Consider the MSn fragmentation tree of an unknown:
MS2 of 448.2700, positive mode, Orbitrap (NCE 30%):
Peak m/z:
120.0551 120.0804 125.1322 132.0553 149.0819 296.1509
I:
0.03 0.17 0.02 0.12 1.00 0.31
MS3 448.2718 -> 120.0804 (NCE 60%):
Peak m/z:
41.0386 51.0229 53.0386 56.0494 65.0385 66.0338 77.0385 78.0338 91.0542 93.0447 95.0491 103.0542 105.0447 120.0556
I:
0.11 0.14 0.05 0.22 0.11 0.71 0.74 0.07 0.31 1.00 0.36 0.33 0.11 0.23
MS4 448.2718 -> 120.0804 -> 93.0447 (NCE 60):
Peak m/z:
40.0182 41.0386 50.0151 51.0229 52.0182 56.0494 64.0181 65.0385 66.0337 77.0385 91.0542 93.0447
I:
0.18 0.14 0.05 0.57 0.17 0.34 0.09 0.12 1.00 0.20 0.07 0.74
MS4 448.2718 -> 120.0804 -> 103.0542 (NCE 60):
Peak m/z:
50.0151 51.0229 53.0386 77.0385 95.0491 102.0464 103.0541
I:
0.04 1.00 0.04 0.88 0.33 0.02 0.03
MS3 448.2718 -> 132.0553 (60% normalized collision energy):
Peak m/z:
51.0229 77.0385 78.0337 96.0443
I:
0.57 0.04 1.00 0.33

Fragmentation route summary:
C26H34N5O2+ -(C18H24N4O2)-> C8H10N+ -(H3N)-> C8H7+
C26H34N5O2+ -(C19H28N2O2)-> C7H6N3+
Question: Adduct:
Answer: [M+H]+
Question: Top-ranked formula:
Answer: C26H33N5O2
Question: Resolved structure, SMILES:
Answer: CC(C)C1CCC(C(=O)NC(Cc2ccccc2)C(=O)NCc2nnc3ccccn23)CC1
